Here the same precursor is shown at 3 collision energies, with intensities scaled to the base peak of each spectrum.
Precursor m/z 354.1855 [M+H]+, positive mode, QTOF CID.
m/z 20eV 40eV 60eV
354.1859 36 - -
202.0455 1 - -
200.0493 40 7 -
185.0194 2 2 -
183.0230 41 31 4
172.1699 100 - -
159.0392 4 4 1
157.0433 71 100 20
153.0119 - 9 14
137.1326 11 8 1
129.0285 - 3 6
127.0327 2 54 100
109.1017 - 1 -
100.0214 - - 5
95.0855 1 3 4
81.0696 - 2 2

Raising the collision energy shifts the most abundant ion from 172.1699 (C10H22NO+) to 127.0327 (C5H7N2S+).
1. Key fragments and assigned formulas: 172.1699 C10H22NO+, 157.0433 C6H9N2OS+, 153.0119 C6H5N2OS+, 137.1326 C10H17+, 127.0327 C5H7N2S+
2. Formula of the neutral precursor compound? C17H27N3O3S
3. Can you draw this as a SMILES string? CC1CC(C)(C)CC(CO)(NC(=O)Nc2nc3c(s2)COCC3)C1
